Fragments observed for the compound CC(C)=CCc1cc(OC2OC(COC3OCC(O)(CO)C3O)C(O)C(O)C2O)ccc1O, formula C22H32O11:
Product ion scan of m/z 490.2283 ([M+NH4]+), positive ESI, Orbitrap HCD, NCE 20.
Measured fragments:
- LARGE (above 30% of base peak): 115.039 [C5H7O3+] / 133.050 [C5H9O4+]
- MEDIUM (5-30%): 85.028 [C4H5O2+] / 87.044 [C4H7O2+] / 97.028 [C5H5O2+] / 100.112 / 145.050 [C6H9O4+] / 150.076 / 179.107 [C11H15O2+] / 203.107 [C13H15O2+] / 221.118 [C13H17O3+] / 275.129 [C16H19O4+]
- SMALL (below 5%): 69.033 [C4H5O+] / 127.039 [C6H7O3+] / 241.071 [C11H13O6+] / 245.118 [C15H17O3+] / 257.118 [C16H17O3+] / 259.082 [C11H15O7+] / 277.093 [C11H17O8+] / 295.104
